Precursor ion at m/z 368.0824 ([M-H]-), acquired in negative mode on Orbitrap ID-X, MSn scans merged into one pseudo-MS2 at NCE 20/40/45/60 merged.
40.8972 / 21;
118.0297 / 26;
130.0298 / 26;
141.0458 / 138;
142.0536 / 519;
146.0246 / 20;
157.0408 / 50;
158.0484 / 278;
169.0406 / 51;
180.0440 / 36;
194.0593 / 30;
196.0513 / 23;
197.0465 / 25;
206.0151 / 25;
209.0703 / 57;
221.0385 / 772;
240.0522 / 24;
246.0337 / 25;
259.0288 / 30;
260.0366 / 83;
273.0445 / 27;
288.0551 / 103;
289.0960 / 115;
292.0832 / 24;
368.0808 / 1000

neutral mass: 369.0896
candidate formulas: C17H15N5O3S (+0.3 ppm), C12H24ClF3NO2PS (-2.5 ppm), C14H13F2N5O5 (+3.3 ppm), C11H18Cl2FN7O2 (+3.7 ppm), C14H13F6N3O2 (-4.1 ppm); 62 CHNOPSFCl formulas within 5 ppm
formula: C17H15N5O3S
precursor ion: C17H14N5O3S-
fragments: 289.0960 C16H11N5O-; 288.0551 C12H10N5O2S-
class: Triazolopyrimidines
smiles: CS(=O)(=O)c1ccc(-c2cnc(NCc3ccco3)n3cnnc23)cc1
